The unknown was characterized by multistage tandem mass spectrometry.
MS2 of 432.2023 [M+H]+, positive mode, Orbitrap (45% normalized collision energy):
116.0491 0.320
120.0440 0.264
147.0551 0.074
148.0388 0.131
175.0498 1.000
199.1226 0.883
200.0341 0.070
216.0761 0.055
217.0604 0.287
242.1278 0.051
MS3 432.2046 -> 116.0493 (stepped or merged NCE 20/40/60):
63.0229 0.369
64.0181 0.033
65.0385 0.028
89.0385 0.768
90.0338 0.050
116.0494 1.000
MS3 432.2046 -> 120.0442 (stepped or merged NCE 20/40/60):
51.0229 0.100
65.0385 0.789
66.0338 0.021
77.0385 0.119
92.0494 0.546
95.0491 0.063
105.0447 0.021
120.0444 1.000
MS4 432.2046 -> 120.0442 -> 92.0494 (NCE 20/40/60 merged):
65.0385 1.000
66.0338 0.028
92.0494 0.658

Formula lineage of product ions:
C24H26N5O3+ -(C16H20N4O3)-> C8H6N+
C24H26N5O3+ -(C17H20N4O2)-> C7H6NO+ -(CO)-> C6H6N+
From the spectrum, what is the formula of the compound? C24H25N5O3. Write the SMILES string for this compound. N#Cc1ccc(CN2CCC(NC(=O)CC3NC(=O)c4ccccc4NC3=O)CC2)cc1.
